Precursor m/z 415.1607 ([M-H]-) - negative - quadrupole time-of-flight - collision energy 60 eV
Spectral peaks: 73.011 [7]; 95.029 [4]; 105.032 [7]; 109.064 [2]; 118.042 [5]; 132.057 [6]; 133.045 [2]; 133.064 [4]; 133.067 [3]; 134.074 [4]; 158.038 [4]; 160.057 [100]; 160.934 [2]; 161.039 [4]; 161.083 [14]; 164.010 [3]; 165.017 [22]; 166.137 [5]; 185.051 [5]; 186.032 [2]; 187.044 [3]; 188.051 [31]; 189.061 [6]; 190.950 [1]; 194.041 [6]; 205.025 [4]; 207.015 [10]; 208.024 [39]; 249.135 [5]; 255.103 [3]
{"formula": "C21H25FN4O2S", "groups": "amide, benzene ring, pyrazole, thiazole, aryl fluoride", "smiles": "CCc1c(NC(=O)Cn2c(-c3ccc(F)cc3)c(C)sc2=O)cnn1CC(C)C"}
